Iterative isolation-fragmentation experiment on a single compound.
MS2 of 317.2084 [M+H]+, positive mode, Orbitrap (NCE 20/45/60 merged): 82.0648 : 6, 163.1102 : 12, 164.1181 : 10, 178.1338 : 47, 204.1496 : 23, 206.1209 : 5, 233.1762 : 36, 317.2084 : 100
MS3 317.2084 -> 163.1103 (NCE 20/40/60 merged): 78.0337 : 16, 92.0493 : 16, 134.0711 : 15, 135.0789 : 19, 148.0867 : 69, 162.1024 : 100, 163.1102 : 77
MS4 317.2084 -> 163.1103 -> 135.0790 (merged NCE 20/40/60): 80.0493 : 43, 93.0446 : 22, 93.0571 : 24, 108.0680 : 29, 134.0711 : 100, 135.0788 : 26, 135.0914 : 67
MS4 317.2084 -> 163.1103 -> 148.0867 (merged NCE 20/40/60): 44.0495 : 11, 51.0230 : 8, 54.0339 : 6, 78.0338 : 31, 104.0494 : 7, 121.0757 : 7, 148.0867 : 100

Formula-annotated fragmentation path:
C16H25N6O+ -(C7H12N3O)-> C9H13N3+ -(C2H4)-> C7H9N3+
C16H25N6O+ -(C7H12N3O)-> C9H13N3+ -(CH3)-> C8H10N3+
Which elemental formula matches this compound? C16H24N6O. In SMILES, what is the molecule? Cc1noc(CN2CCN(c3cc(C(C)(C)C)ncn3)CC2)n1.
